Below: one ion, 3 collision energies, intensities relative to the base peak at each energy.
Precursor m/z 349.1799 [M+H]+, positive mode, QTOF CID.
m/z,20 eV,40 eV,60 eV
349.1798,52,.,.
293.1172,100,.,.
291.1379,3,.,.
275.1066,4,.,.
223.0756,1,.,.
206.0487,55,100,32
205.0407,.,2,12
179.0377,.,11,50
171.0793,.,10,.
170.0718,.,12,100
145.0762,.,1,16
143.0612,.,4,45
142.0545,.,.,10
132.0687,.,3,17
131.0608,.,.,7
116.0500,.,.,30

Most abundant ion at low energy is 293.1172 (C14H18ClN4O+); at high energy it is 170.0718 (C10H8N3+).
1. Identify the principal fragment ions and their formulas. 293.1172 C14H18ClN4O+, 206.0487 C10H9ClN3+, 170.0718 C10H8N3+, 145.0762 C9H9N2+, 143.0612 C9H7N2+, 132.0687 C8H8N2+, 116.0500 C8H6N+
2. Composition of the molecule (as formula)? C18H25ClN4O
3. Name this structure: N-{[2-(4-chloro-1H-pyrazol-1-yl)-6-methylpyridin-3-yl]methyl}-2,2,5,5-tetramethyloxolan-3-amine
4. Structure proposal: Cc1ccc(CNC2CC(C)(C)OC2(C)C)c(-n2cc(Cl)cn2)n1
